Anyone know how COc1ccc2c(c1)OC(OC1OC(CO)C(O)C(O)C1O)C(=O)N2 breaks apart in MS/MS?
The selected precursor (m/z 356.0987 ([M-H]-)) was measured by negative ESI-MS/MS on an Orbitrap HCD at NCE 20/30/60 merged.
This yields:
59.0135=7
122.0245=16
123.0322=24
133.0165=7
138.0557=30
148.0401=4
150.0193=3
166.0506=16
179.0219=5
194.0451=100
356.0958=14
